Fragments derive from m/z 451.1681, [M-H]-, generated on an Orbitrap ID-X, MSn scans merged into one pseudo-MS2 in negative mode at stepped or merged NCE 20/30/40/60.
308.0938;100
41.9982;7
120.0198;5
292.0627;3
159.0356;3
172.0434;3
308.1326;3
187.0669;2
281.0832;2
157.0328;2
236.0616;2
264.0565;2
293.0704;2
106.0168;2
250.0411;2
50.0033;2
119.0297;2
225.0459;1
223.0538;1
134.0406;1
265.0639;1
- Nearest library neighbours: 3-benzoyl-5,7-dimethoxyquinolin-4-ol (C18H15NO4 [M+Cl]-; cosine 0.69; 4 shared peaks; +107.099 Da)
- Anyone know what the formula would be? C26H21FN6O
- Which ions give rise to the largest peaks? 41.9982 CNO-
- Do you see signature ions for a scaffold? 41.9982 = cyanate
- Which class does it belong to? Pyrazoles
- Structural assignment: n1nc2c(=O)n(CCc3c[nH]c4ccccc34)ccc2n2nc(CC)c(-c3ccc(F)cc3)c12
